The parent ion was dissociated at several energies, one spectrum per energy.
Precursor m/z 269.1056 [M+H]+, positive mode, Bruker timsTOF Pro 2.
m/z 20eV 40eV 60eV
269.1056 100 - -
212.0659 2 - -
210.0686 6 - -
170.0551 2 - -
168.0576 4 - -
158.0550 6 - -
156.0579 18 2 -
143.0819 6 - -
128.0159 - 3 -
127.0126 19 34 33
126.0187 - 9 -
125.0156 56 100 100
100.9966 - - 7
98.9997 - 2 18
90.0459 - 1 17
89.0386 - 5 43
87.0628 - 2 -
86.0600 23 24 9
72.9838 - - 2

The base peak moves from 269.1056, C13H18ClN2O2+, at the lowest energy to 125.0156, C7H6Cl+, at the highest.
{"fragments": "156.0579 C8H11ClN+, 125.0156 C7H6Cl+, 90.0459 C7H6+, 89.0386 C7H5+, 86.0600 C4H8NO+", "formula": "C13H17ClN2O2", "smiles": "CN(Cc1ccccc1Cl)C(=O)C1CNCCO1", "name": "N-[(2-chlorophenyl)methyl]-N-methylmorpholine-2-carboxamide"}
